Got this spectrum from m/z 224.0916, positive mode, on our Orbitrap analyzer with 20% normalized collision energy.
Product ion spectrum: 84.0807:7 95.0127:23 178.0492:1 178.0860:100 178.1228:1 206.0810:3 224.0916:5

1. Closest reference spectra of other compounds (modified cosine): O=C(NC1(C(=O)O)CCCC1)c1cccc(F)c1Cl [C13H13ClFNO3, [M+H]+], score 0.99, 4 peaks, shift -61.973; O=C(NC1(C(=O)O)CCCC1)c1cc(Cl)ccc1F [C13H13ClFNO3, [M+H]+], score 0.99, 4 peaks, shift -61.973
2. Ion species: [M+H]+
3. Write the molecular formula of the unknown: C11H13NO4
4. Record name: 1-(furan-2-carbonyl)piperidine-2-carboxylic acid
5. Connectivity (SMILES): O=C(O)C1CCCCN1C(=O)c1ccco1
